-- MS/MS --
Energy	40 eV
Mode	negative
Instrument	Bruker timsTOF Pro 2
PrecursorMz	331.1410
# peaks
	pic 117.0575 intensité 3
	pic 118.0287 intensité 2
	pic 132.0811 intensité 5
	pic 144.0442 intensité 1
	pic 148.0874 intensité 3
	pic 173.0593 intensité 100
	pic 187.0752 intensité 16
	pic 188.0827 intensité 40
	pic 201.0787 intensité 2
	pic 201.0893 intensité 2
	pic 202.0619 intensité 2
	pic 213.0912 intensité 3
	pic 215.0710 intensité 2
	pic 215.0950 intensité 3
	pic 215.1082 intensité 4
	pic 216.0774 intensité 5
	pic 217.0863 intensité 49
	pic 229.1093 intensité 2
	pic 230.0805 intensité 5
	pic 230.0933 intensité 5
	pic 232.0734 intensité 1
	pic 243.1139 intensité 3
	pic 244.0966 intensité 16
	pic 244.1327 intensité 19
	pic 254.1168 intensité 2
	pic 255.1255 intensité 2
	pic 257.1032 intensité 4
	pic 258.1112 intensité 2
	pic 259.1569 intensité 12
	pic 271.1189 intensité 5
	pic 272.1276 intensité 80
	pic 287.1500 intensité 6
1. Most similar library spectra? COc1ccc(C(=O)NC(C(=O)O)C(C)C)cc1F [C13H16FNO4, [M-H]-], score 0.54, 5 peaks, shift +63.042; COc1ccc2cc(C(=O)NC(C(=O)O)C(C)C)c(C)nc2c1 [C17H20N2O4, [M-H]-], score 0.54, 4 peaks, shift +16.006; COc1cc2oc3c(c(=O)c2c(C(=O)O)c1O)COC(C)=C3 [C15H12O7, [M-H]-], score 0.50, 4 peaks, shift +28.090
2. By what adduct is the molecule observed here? [M-H]-
3. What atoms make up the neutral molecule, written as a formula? C16H20N4O4
4. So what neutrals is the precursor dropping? CO2 (carbon dioxide) to 287.1500
5. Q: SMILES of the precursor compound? CCC(C(=O)O)N(C)C(=O)c1cc(C2CC2)nc2c1c(=O)[nH]n2C
